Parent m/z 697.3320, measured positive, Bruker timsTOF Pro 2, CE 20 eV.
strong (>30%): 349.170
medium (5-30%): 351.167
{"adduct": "[2M+H]+", "formula": "C17H24N4O2S", "rdbe": "8"}
